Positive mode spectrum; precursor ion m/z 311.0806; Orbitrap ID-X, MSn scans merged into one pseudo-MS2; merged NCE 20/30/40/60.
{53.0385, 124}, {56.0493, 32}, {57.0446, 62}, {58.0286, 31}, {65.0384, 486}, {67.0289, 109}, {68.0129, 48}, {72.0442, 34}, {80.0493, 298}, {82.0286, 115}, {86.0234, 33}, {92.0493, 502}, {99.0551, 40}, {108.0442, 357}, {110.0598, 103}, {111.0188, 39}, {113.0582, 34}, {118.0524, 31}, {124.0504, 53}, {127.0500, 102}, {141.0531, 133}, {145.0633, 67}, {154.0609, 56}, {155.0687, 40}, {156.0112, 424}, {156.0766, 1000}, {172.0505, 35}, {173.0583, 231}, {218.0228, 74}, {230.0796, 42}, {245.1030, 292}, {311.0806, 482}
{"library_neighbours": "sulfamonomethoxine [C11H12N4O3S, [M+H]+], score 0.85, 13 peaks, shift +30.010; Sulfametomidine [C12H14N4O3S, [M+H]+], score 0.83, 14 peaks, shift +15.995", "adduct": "[M+H]+", "formula": "C12H14N4O4S", "precursor_ion": "C12H15N4O4S+", "rdbe": "8", "smiles": "COc1cc(NS(=O)(=O)c2ccc(N)cc2)nc(OC)n1", "name": "sulfadimethoxine"}
